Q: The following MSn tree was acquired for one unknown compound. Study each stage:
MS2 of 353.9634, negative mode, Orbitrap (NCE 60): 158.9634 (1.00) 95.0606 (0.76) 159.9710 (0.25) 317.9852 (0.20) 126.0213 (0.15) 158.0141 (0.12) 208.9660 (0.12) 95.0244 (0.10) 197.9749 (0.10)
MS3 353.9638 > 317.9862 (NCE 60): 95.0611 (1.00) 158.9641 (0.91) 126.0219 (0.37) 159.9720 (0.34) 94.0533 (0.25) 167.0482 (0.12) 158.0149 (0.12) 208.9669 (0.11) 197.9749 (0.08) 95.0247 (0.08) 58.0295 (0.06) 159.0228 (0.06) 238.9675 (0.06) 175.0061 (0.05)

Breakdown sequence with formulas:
C11H11Cl3N3O2S- -(ClH)-> C11H10Cl2N3O2S-
Adduct: [M+Cl]-
Formula: C11H11Cl2N3O2S
Smiles: Cc1nn(C)cc1S(=O)(=O)Nc1ccc(Cl)c(Cl)c1
